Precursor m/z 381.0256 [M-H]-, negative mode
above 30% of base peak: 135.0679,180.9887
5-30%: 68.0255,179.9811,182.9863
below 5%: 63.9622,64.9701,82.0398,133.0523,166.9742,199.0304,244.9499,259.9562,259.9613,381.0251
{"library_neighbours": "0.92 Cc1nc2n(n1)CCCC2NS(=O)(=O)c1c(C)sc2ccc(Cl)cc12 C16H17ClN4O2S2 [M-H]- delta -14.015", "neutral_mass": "382.0325", "formula": "C15H15ClN4O2S2", "fragments": "180.9887 C9H6ClS-, 179.9811 C9H5ClS-, 135.0679 C6H7N4-", "smiles": "Cc1sc2ccc(Cl)cc2c1S(=O)(=O)NC1CCCn2ncnc21", "name": "5-chloro-2-methyl-N-{5H,6H,7H,8H-[1,2,4]triazolo[1,5-a]pyridin-8-yl}-1-benzothiophene-3-sulfonamide", "instrument": "Bruker timsTOF Pro 2", "collision_energy": "40 eV", "ccs": "179.4"}
